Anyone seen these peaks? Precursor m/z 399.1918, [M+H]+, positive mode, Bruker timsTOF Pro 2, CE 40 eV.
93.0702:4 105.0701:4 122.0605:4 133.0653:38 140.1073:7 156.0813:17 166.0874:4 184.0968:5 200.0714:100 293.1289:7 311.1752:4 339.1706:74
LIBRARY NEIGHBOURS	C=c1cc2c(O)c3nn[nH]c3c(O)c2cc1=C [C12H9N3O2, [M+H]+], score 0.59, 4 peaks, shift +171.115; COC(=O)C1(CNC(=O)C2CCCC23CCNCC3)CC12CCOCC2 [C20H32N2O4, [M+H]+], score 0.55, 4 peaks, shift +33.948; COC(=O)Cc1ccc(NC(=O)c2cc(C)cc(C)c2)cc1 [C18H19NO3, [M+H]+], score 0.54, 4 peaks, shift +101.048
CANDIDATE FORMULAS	C22H26N2O5 (+0.9 ppm), C25H25F3O (-3.1 ppm), C13H25F3N8OS (+5.3 ppm), C12H25ClF2N10O (-6.1 ppm), C17H32ClFN2O3S (+9.8 ppm); 100 CHNOPSFCl formulas within 10 ppm
FORMULA	C22H26N2O5
FRAGMENTS	339.1706 C20H23N2O3+; 200.0714 C12H10NO2+; 133.0653 C9H9O+
GROUPS	carboxylic acid, amide, benzene ring, pyrrolidine
NAME	2-{2-[5-(4-ethylphenyl)-1,2-oxazole-3-carbonyl]-8-oxa-2-azaspiro[4.5]decan-3-yl}acetic acid
SMILES	CCc1ccc(-c2cc(C(=O)N3CC4(CCOCC4)CC3CC(=O)O)no2)cc1
